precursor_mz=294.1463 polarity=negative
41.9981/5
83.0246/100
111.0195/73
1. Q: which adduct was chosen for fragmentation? [M-H]-
2. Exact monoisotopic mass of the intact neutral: 295.1532
3. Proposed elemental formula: C14H21N3O4
4. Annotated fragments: 111.0195 C4H3N2O2-; 83.0246 C3H3N2O-; 41.9981 CNO-
5. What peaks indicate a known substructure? 41.9981 = cyanate
6. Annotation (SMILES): C(CC(=O)NC1CCCC(OC)C1)n1cc[nH]c(=O)c1=O
7. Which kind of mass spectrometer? Orbitrap ID-X
8. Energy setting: 60% (normalized)
